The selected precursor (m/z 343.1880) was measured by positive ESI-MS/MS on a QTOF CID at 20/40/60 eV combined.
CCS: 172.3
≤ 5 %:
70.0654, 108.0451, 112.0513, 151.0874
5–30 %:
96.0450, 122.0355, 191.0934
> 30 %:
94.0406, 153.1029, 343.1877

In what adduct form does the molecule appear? [M+H]+. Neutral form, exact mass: 342.1804. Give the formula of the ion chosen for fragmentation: C17H23N6O2+. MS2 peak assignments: 191.0934 C9H11N4O+; 153.1029 C8H13N2O+; 122.0355 C5H4N3O+; 96.0450 C5H6NO+; 94.0406 C4H4N3+. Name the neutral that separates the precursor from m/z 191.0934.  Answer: C8H12N2O. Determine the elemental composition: C17H22N6O2. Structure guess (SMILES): CN(C)Cc1cc(OC2CCN(C(=O)c3nccnc3N)C2)ccn1. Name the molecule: 3-[3-({2-[(dimethylamino)methyl]pyridin-4-yl}oxy)pyrrolidine-1-carbonyl]pyrazin-2-amine.
